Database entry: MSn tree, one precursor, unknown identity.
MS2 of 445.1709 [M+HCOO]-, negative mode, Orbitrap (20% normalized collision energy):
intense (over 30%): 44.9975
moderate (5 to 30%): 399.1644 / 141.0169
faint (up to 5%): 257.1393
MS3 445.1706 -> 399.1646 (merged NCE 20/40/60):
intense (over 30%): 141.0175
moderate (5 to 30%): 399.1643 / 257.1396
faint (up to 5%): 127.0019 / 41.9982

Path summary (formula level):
C22H26FN4O3S- -(CH2O2)-> C21H24FN4OS-
Top-ranked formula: C21H25FN4OS
Assigned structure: c1cc(F)ccc1SCC(=O)NC1CCN(c2cc3c(nn2)CCCC3)CC1
